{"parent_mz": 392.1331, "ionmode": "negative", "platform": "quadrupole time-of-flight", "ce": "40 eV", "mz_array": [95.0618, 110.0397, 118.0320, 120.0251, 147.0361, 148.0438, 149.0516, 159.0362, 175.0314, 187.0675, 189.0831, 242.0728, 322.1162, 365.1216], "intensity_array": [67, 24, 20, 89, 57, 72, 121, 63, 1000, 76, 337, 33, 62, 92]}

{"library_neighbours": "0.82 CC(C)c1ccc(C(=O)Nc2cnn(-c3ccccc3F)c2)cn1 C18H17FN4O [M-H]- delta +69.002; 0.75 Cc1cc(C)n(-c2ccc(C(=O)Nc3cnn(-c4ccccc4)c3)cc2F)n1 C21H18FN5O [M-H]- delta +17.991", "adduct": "[M-H]-", "formula": "C21H17F2N5O", "name": "1-(4-fluorophenyl)-N-[1-(2-fluorophenyl)-1H-pyrazol-4-yl]-3,5-dimethyl-1H-pyrazole-4-carboxamide", "smiles": "Cc1nn(-c2ccc(F)cc2)c(C)c1C(=O)Nc1cnn(-c2ccccc2F)c1"}
